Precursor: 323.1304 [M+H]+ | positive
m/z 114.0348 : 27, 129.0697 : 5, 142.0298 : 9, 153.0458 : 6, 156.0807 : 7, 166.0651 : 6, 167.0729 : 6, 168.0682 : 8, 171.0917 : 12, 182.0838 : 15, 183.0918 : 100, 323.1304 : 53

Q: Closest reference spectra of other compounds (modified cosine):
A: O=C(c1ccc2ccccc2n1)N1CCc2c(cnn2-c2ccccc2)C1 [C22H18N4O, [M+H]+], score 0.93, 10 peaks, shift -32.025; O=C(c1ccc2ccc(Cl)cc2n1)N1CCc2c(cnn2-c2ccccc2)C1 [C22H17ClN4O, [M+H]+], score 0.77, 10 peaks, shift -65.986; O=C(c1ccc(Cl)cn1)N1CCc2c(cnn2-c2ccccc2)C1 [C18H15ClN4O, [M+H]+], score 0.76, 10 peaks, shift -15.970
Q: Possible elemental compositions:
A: C18H15FN4O (+0.4 ppm), C10H17ClF2N8 (-0.5 ppm), C12H22F4O3S (+1.7 ppm); 25 CHNOPSFCl formulas within 5 ppm
Q: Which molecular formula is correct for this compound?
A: C18H15FN4O
Q: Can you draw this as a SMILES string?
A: O=C(c1ccc(F)cn1)N1CCc2c(cnn2-c2ccccc2)C1
Q: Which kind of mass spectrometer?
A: Orbitrap ID-X
Q: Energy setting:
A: NCE 20/30/60 merged
